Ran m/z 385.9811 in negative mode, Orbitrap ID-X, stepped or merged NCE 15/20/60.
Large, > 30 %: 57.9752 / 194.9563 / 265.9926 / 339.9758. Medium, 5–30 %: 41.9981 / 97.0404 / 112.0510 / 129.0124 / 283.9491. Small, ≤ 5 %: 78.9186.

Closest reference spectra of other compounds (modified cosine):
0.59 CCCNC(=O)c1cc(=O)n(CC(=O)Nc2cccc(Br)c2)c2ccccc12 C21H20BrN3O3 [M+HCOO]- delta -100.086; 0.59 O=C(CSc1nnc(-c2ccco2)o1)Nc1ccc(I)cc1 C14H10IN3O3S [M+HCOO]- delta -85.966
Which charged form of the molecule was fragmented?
[M+HCOO]-
What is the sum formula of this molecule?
C12H12BrN3O2S
Product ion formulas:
339.9758 C12H11BrN3O2S-, 283.9491 C9H7BrN3OS-, 129.0124 C4H5N2OS-, 57.9752 CNS-, 41.9981 CNO-
How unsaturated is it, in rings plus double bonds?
8
Which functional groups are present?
amide; thioether; benzene ring; aryl bromide
Predicted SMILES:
CCc1nnc(SCC(=O)Nc2cccc(Br)c2)o1
